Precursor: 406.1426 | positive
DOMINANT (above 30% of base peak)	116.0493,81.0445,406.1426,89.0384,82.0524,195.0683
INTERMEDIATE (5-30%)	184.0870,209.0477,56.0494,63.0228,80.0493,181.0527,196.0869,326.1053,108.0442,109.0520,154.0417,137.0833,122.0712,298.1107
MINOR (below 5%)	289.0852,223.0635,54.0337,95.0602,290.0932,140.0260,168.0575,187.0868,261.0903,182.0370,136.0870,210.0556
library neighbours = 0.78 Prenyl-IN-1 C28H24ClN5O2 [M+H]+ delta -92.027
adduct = [M+H]+
formula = C22H20ClN5O
fragments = 209.0477 C10H10ClN2O+, 195.0683 C10H12ClN2+, 184.0870 C11H10N3+, 116.0493 C8H6N+, 89.0384 C7H5+, 82.0524 C4H6N2+, 81.0445 C4H5N2+, 56.0494 C3H6N+
smiles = N#Cc1ccc(Cn2cncc2CN2CCN(c3cccc(Cl)c3)C(=O)C2)cc1
instrument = Orbitrap ID-X, MSn scans merged into one pseudo-MS2
collision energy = merged NCE 20/30/40/45/60
